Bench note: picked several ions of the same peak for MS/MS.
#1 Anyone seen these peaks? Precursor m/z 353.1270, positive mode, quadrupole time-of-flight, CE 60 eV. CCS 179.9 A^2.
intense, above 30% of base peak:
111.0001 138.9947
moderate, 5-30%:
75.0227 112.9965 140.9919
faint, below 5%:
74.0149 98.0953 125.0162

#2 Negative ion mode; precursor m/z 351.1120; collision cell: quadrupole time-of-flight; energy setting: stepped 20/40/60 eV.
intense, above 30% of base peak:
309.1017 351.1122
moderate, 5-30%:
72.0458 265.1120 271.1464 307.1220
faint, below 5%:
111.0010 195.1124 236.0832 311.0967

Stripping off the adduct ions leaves 352.1197 from 353.1270 as [M+H]+, 352.1193 from 351.1120 as [M-H]-.
Question: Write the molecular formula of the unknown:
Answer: C17H21ClN2O4
Question: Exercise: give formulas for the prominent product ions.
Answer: from the [M-H]- precursor, 309.1017 C15H18ClN2O3-; 307.1220 C16H20ClN2O2-; 271.1464 C16H19N2O2-; 265.1120 C14H18ClN2O-; 72.0458 C3H6NO-
Question: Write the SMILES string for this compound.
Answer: CC(=O)N(CC(=O)O)C1CCCN(C(=O)c2cccc(Cl)c2)CC1
